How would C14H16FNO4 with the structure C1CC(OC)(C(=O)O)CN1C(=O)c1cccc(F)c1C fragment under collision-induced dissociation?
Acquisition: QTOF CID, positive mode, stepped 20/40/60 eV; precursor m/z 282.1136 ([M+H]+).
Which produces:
| m/z | rel. int. |
|---|---|
| 83.0293 | 16 |
| 109.0451 | 70 |
| 137.0403 | 100 |
| 282.1133 | 14 |
Ion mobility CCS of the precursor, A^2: 160.0
